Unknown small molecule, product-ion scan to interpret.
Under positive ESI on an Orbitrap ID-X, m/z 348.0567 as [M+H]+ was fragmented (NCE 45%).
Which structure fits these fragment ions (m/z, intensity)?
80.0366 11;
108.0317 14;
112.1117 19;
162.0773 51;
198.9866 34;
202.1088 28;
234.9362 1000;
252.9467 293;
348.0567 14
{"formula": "C12H18IN3O", "name": "1-[(4-iodo-1-methyl-1H-pyrazol-3-yl)carbonyl]-3,5-dimethylpiperidine", "smiles": "CC1CC(C)CN(C(=O)c2nn(C)cc2I)C1"}
